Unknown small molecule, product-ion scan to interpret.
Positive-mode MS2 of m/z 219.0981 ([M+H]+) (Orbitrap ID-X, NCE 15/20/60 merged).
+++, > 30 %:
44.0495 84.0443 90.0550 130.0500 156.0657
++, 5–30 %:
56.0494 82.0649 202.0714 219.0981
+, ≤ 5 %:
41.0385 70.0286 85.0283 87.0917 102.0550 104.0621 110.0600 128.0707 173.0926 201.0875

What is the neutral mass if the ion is [M+H]+? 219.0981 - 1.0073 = 218.0908 Da.
5 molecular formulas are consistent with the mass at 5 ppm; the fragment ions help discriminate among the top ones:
C9H18N2S2 -1.5 ppm, 28%
C8H14N2O5 +2.5 ppm, 100%
C9H10N6O -3.6 ppm, 49%
m/z 90.0550 cannot arise from C9H10N6O, but from C8H14N2O5 it is readily C3H8NO2+.
C8H14N2O5 (+2.5 ppm, RDBE 3) gives the best fit to the product ions.
The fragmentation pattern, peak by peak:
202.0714 C8H12NO5+, loss of ammonia (H3N)
156.0657 C7H10NO3+, loss of CH5NO2
130.0500 C5H8NO3+, loss of C3H7NO2
90.0550 C3H8NO2+, loss of pyroglutamic acid (C5H7NO3)
84.0443 C4H6NO+, loss of C4H9NO4
82.0649 C5H8N+, loss of C3H7NO5
56.0494 C3H6N+, loss of C5H9NO5
44.0495 C2H6N+, loss of C6H9NO5
41.0385 C3H5+, loss of C5H10N2O5
The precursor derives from Gamma-Glutamylalanine (C8H14N2O5), SMILES C(CC(=O)NC(C)C(=O)O)C(N)C(=O)O.
Compound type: Carboxylic acids and derivatives / Amino acids, peptides, and analogues
